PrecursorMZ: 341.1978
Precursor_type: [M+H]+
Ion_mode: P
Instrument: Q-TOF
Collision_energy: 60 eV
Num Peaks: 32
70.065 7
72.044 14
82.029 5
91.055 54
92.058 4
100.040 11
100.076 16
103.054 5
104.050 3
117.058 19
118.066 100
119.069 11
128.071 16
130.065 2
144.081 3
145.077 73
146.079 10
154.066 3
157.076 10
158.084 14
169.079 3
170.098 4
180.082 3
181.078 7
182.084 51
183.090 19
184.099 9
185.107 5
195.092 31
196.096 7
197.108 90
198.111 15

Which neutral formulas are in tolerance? C16H25FN4O3 (-1.6 ppm), C19H24N4O2 (+1.8 ppm), C12H21FN10O (+6.3 ppm), C16H34ClO3P (-8.5 ppm), C16H25F5N2 (-9.6 ppm); 37 CHNOPSFCl formulas within 10 ppm. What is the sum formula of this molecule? C19H24N4O2. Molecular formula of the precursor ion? C19H25N4O2+. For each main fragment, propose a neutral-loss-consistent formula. 197.108 C13H13N2+; 195.092 C13H11N2+; 182.084 C12H10N2+; 145.077 C9H9N2+; 100.076 C5H10NO+. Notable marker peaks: 70.065 = pyrrolinium (proline/pyrrolidine immonium). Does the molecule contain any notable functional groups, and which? amide, benzene ring, pyrrolidine, imidazole. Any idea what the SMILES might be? CCNC(=O)CCC(=O)N1CCCC1c1nc(-c2ccccc2)c[nH]1.
